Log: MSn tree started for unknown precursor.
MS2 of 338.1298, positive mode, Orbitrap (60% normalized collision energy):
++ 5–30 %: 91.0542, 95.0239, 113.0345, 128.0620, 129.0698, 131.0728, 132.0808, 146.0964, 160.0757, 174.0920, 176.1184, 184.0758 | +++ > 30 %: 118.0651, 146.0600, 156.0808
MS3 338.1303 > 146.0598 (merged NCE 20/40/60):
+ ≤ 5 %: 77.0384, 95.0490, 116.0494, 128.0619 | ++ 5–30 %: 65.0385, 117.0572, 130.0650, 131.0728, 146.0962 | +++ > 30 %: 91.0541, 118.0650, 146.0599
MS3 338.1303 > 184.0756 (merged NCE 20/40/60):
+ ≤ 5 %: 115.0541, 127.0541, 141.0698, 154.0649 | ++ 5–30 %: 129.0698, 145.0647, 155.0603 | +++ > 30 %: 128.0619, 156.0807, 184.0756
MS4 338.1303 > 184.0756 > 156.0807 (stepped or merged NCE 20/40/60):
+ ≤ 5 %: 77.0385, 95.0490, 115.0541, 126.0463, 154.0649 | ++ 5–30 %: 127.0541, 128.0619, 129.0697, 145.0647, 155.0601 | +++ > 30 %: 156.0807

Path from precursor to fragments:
C19H17FN3O2+ -(C10H9FN2O)-> C9H8NO+
C19H17FN3O2+ -(C7H7FN2O)-> C12H10NO+ -(CO)-> C11H10N+
- Ion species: [M+H]+
- Based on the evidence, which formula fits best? C19H16FN3O2
- Any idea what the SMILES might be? O=C1Cc2cc(CCCc3nc(-c4ccc(F)cc4)no3)ccc2N1
